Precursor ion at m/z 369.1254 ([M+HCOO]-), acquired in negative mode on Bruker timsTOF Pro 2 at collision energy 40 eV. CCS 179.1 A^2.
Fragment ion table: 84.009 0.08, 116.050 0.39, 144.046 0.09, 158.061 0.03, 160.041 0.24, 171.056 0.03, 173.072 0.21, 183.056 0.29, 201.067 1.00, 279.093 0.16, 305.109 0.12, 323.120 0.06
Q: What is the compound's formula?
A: C19H17FN2O2
Q: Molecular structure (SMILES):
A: N#CCc1cccc(C(=O)N2CC(O)CC2c2cccc(F)c2)c1
Q: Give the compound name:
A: 2-{3-[2-(3-fluorophenyl)-4-hydroxypyrrolidine-1-carbonyl]phenyl}acetonitrile
